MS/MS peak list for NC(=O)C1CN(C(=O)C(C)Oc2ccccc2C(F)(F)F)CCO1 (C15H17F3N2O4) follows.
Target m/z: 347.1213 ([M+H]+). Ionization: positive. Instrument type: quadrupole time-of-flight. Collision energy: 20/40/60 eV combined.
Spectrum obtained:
86.060 Th, 0.687 C4H8NO+
112.076 Th, 0.215 C6H10NO+
131.082 Th, 0.112 C5H11N2O2+
140.071 Th, 0.323 C7H10NO2+
143.031 Th, 0.395 C7H5F2O+
149.040 Th, 0.347 C9H6FO+
157.097 Th, 0.283 C7H13N2O2+
185.093 Th, 0.208 C8H13N2O3+
189.052 Th, 0.124 C9H8F3O+
259.108 Th, 0.177 C14H15N2O3+
299.121 Th, 1.000 C14H17F2N2O3+
327.116 Th, 0.988 C15H17F2N2O4+
CCS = 168.9
